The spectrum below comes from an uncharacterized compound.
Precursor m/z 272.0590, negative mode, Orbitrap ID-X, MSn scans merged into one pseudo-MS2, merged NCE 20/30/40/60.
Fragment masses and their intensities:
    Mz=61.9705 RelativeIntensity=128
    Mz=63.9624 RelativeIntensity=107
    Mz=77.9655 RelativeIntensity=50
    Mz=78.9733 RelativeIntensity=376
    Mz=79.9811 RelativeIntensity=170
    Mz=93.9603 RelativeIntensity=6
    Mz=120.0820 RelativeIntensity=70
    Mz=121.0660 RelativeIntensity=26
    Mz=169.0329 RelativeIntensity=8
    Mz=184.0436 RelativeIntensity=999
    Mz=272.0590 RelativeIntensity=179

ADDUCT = [M-H]-
FORMULA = C11H15NO5S
SMILES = Cc1ccc(S(=O)(=O)NCC(O)C(=O)O)c(C)c1
